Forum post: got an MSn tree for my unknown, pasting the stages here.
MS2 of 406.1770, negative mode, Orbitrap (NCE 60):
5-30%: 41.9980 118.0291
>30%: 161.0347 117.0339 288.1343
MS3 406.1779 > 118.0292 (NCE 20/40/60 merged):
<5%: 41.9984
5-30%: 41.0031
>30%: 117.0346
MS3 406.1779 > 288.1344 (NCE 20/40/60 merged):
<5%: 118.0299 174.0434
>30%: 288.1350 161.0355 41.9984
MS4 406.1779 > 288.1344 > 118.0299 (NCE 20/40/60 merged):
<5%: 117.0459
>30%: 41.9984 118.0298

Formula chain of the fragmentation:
C23H24N3O4- -(C16H20N2O3)-> C7H4NO-
C23H24N3O4- -(C8H6O)-> C15H18N3O3- -(C8H14N2O2)-> C7H4NO-
What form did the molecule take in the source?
[M-H]-
What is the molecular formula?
C23H25N3O4
Please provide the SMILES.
O=C(Nc1ccccc1C(=O)NCCCN1CCOCC1)c1cc2ccccc2o1
